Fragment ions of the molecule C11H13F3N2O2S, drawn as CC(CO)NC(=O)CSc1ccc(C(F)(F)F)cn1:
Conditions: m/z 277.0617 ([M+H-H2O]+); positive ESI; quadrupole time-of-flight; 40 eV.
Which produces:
{229.0594, 5} {219.0190, 12}(C8H6F3N2S+) {194.0066, 5} {192.0098, 100}(C7H5F3NS+) {186.0413, 7} {179.0019, 20}(C6H4F3NS+) {160.0381, 7} {148.0376, 3}(C6H5F3N+) {146.0220, 12}(C6H3F3N+) {135.0285, 3} {99.0685, 3}(C5H9NO+) {84.0452, 2}(C4H6NO+).
